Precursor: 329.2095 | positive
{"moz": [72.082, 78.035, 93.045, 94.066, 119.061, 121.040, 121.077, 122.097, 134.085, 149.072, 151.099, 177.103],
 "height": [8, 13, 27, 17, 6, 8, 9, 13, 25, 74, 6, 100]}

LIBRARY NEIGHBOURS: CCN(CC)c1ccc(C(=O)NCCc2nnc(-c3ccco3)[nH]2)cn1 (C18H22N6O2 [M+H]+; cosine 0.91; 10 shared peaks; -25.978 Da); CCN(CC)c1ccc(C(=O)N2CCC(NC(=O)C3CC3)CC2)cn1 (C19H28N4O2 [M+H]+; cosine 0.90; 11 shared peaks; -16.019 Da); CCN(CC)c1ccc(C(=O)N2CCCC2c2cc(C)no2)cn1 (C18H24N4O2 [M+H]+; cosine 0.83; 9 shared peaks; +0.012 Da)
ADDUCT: [M+H]+
FORMULA: C17H24N6O
FRAGMENTS: 177.103 C10H13N2O+, 149.072 C8H9N2O+, 134.085 C8H10N2+, 93.045 C5H5N2+, 78.035 C5H4N+
GROUPS: amide; pyridine
SMILES: n1nc(CC)n2c1CN(C(=O)c1ccc(N(CC)CC)nc1)CC2
NAME: N,N-diethyl-5-{3-ethyl-5H,6H,7H,8H-[1,2,4]triazolo[4,3-a]pyrazine-7-carbonyl}pyridin-2-amine
INSTRUMENT: Bruker timsTOF Pro 2
COLLISION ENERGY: 60 eV
CCS: 188.5
